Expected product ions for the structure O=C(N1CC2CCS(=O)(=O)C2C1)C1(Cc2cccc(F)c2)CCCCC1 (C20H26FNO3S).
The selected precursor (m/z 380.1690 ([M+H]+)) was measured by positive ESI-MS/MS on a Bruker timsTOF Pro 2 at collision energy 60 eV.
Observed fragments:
[
81.0709 24 (C6H9+)
83.0301 61
95.0863 30 (C7H11+)
103.0548 76 (C8H7+)
109.0454 999 (C7H6F+)
123.0612 119 (C8H8F+)
135.0610 80 (C9H8F+)
162.0591 64 (C6H12NO2S+)
]
